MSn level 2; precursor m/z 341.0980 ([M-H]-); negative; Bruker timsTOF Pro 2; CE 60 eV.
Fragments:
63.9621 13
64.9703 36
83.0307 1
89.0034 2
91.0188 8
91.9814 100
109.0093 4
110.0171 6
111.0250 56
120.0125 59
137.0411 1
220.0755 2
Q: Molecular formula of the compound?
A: C15H19FN2O4S
Q: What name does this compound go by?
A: 2-[1-(5-fluoro-2-hydroxybenzoyl)piperidin-3-yl]-1lambda6,2-thiazolidine-1,1-dione
Q: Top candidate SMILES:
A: O=C(c1cc(F)ccc1O)N1CCCC(N2CCCS2(=O)=O)C1
